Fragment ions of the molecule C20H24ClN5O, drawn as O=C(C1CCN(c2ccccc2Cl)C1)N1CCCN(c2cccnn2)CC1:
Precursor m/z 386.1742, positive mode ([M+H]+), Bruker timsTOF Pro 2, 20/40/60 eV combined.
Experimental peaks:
386.1750		100
259.1562		3
208.0535		6
206.0373		10
180.0584		52
179.1298		37
178.0425		7
162.1031		5
144.0811		3
143.0739		2
140.0269		4
138.0112		23
136.0875		15
122.0720		8
110.9999		4
108.0563		4
